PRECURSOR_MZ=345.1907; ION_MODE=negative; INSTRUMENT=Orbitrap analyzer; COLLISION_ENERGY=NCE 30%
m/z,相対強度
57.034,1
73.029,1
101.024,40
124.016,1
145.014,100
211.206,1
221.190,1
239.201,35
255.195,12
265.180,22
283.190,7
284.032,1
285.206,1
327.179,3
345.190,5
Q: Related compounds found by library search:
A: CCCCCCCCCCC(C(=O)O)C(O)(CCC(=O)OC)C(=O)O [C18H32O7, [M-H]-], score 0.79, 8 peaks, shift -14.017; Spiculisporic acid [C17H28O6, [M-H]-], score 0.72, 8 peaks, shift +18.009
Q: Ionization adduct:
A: [M-H]-
Q: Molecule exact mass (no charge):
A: 346.1992
Q: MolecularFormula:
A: C17H30O7
Q: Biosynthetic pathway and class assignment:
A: Fatty acids > Fatty Acids and Conjugates
Q: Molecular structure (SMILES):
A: C(CC(O)(C(=O)O)C(CCCCCCCCCC)C(=O)O)C(=O)O
Q: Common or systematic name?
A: (3S,4S)-3-hydroxytetradecane-1,3,4-tricarboxylic acid
Q: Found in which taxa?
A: Artemisia granatensis
